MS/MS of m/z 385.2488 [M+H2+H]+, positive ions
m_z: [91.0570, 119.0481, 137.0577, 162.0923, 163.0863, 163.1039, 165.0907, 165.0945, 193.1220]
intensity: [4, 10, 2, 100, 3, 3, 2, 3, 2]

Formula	C23H30N2O3
Precursor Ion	C23H33N2O3+
Groups	amide; tertiary amine; benzene ring
Smiles	CCOc1cc2c(cc1OCC)CN(C(=O)c1ccccc1CN(C)C)CC2
Instrument	Bruker timsTOF Pro 2
Collision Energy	40 eV
Ccs	187.4
